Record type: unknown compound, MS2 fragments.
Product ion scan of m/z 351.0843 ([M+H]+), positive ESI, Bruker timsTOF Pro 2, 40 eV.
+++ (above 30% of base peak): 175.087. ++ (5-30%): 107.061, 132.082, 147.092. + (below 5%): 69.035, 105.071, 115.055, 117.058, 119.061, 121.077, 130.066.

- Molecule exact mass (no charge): 350.0759
- Neutral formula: C16H18N2O3S2
- How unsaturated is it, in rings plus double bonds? 9
- Anyone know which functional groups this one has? lactam, aniline nitrogen, sulfonamide, benzene ring, thiophene
- Tentative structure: CCc1ccc(S(=O)(=O)Nc2ccc(N3CCCC3=O)cc2)s1
